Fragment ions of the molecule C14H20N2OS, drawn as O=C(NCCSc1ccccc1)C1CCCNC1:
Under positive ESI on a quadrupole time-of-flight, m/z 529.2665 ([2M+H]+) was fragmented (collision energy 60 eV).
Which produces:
intense:
84.0818 112.0761 137.0429 265.1384
moderate:
126.0914 135.0277 166.0676
CCS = 235.0
